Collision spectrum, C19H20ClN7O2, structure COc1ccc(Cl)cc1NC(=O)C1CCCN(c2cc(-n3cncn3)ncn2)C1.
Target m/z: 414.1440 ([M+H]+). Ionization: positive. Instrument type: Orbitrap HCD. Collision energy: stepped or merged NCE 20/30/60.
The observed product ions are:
67.054 0.12 [C5H7+] | 94.065 0.09 [C6H8N+] | 164.057 0.12 | 174.078 0.04 [C8H8N5+] | 175.073 0.18 [C7H7N6+] | 201.089 0.15 [C9H9N6+] | 202.109 0.12 [C10H12N5+] | 229.120 0.45 [C11H13N6+] | 239.104 0.04 [C12H11N6+] | 257.115 1.00 [C12H13N6O+] | 387.134 0.06 | 414.144 0.63 [C19H21ClN7O2+].
